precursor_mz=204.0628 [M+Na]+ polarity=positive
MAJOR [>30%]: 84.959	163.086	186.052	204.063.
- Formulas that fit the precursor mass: C7H13F2NS (-0.5 ppm), C9H11NO3 (-1.7 ppm), C4H12ClN5O (+3.0 ppm)
- Formula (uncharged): C9H11NO3
- Assign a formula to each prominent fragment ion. 186.052 C9H9NNaO2+
- Structural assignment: CC(C)c1ccc(C(=O)O)c(=O)[nH]1
- Which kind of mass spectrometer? Orbitrap ID-X
- Collision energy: 30% (normalized)
